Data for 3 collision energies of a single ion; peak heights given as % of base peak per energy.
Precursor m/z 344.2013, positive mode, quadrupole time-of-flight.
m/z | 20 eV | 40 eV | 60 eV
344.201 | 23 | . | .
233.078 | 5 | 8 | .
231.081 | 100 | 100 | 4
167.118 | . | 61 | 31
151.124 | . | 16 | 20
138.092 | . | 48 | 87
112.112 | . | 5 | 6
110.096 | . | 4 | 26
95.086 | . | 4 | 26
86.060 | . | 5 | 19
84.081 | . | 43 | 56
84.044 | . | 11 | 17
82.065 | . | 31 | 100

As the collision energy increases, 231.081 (C9H15N2O3S+) gives way to 82.065 (C5H8N+) as the dominant ion.
Adduct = [M+H]+
Fragments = 231.081 C9H15N2O3S+, 167.118 C9H15N2O+, 151.124 C9H15N2+, 138.092 C8H12NO+, 110.096 C7H12N+, 95.086 C7H11+, 86.060 C4H8NO+, 84.081 C5H10N+
Formula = C16H29N3O3S
Smiles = C1C(C)CC(C)CN1S(=O)(=O)N1CCCC(N2CCCC2=O)C1
